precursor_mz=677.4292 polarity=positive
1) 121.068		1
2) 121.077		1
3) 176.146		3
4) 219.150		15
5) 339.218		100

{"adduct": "[2M+H]+", "neutral_mass": "338.2107", "formula": "C20H26N4O", "groups": "amide, aniline nitrogen, benzene ring, pyrazole", "smiles": "C(=O)(NC1CCc2cn[nH]c2C1)c1ccc(N2CCCCCC2)cc1", "instrument": "Bruker timsTOF Pro 2", "collision_energy": "40 eV", "ccs": "259.1"}
